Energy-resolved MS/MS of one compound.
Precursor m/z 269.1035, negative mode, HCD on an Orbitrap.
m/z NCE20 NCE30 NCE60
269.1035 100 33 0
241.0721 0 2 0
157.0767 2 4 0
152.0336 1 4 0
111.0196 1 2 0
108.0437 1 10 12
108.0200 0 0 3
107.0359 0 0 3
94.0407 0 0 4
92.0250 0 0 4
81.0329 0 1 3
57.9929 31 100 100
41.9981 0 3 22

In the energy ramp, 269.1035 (C14H13N4O2-) starts as the base peak and 57.9929 (CNO2-) ends as it.
- Which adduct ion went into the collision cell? [M-H]-
- Main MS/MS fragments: 108.0437 C4H4N4-; 57.9929 CNO2-; 41.9981 CNO-
- Neutral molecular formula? C14H14N4O2
- SMILES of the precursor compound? O=C(NO)c1cnc(NC2(c3ccccc3)CC2)nc1
